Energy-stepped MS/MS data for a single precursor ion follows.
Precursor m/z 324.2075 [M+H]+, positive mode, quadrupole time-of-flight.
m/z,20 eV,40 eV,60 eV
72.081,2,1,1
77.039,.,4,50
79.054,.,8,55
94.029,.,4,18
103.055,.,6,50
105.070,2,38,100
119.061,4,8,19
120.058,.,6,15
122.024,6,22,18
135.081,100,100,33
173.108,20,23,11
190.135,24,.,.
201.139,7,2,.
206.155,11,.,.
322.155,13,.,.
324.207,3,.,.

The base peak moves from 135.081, C9H11O+, at the lowest energy to 105.070, C8H9+, at the highest.
Fragments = 206.155 C13H20NO+; 190.135 C11H16N3+; 173.108 C11H13N2+; 135.081 C9H11O+; 119.061 C7H7N2+; 105.070 C8H9+; 103.055 C8H7+; 79.054 C6H7+
Formula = C20H25N3O
Smiles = COc1ccccc1C(C)NC(c1nc2ccccc2[nH]1)C(C)C
Name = [1-(1H-1,3-benzodiazol-2-yl)-2-methylpropyl][1-(2-methoxyphenyl)ethyl]amine
